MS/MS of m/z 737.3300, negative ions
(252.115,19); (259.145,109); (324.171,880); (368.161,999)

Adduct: [2M-H]-
Formula: C20H23N3O4
Precursor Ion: C40H45N6O8-
Rdbe: 11
Groups: carboxylic acid, amide, benzene ring, pyrazole
Smiles: Cc1c(C(=O)O)cnn1-c1ccc(C(=O)NC2C3CCOC3C2(C)C)cc1
Instrument: Bruker timsTOF Pro 2
Collision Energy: stepped 20/40/60 eV
Ccs: 283.2
